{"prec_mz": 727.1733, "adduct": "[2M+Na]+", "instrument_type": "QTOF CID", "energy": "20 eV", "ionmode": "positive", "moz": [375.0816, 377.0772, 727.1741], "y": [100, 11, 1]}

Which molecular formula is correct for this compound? C16H20N2O3S2.
